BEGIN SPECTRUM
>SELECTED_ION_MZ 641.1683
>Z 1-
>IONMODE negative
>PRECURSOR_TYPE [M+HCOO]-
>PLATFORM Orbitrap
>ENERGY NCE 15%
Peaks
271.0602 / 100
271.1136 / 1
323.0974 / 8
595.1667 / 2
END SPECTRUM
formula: C27H32O15
precursor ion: C28H33O17-
fragments: 323.0974 C12H19O10-, 271.0602 C15H11O5-
class: Organoheterocyclic compounds > Naphthopyrans
np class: Polyketides / Xanthones
smiles: COc1cc(OC2OC(COC3OC(CO)C(O)C(O)C3O)C(O)C(O)C2O)c2c(c1)cc(O)c1c(=O)cc(C)oc12
name: Isorubrofusarin-6-O-|A-gentiobioside
main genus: Senna
